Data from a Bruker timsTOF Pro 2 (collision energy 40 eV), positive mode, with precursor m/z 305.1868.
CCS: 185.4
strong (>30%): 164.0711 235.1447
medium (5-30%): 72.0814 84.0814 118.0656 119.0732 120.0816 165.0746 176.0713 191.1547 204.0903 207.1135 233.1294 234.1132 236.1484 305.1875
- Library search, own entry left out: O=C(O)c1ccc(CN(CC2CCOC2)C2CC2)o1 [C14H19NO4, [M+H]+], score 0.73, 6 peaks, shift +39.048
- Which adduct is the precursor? [M+H]+
- Which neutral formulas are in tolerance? C10H24N8OS (+0.5 ppm), C17H24N2O3 (+2.7 ppm), C10H21FN8O2 (+7.8 ppm); 16 CHNOPSFCl formulas within 10 ppm
- Identify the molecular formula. C17H24N2O3
- Total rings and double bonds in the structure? 7
- Can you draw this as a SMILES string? CCN1CCN(c2ccc(C(=O)OC3CCOC3)cc2)CC1
